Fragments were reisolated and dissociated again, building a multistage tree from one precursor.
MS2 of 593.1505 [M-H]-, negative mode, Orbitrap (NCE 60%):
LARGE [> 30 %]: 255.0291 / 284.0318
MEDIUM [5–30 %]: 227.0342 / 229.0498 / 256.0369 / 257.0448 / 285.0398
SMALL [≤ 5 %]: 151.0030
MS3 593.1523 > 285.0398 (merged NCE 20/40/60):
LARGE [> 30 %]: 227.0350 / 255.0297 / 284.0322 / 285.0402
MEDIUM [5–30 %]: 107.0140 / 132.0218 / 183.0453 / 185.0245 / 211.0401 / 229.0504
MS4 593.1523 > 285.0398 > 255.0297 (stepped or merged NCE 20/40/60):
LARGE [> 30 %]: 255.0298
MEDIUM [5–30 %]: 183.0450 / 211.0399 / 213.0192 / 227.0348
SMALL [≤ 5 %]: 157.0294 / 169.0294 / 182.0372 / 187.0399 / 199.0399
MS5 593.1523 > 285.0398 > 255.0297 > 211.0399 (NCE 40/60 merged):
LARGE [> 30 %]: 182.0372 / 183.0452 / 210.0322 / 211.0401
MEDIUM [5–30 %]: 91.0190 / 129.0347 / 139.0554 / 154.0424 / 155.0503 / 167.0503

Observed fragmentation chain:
C27H29O15- -(C12H20O9)-> C15H9O6- -(CH2O)-> C14H7O5- -(CO2)-> C13H7O3-
What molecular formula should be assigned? C27H30O15
Predicted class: Phenylpropanoids and polyketides > Flavonoids > Flavonoid glycosides
Predicted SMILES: CC1OC(OCC2OC(Oc3c(-c4ccc(O)cc4)oc4cc(O)cc(O)c4c3=O)C(O)C(O)C2O)C(O)C(O)C1O
Q: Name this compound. Kaempferol 3-robinobioside
Which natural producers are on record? Ginkgo biloba, Camellia sinensis, Prunus avium, Morinda morindoides and others
